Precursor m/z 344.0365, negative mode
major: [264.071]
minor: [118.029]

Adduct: [M-H]-
Neutral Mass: 345.0438
Formula: C14H16ClNO5S
Groups: carboxylic acid; sulfonamide; benzene ring; aryl chloride
Smiles: O=C(O)c1ccc(S(=O)(=O)NC2CCOC2C2CC2)cc1Cl
Instrument: Bruker timsTOF Pro 2
Collision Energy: 40 eV
Ccs: 194.7
